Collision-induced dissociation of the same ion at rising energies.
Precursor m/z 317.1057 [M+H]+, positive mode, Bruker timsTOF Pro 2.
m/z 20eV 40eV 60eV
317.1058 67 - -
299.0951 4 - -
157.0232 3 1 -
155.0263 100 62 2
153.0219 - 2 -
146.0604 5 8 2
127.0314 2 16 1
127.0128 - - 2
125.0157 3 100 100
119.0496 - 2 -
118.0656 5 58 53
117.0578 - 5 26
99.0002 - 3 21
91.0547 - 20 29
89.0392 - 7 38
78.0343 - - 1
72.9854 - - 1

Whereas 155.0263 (C8H8ClO+) is the most intense fragment under gentle conditions, 125.0157 (C7H6Cl+) prevails under harsh ones.
Note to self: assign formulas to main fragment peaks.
155.0263 C8H8ClO+, 127.0314 C7H8Cl+, 125.0157 C7H6Cl+, 118.0656 C8H8N+, 117.0578 C8H7N+, 99.0002 C5H4Cl+, 91.0547 C7H7+, 89.0392 C7H5+
Which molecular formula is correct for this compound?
C17H17ClN2O2
2D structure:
COc1c(Cl)cccc1CNC(=O)C1CCc2cccnc21
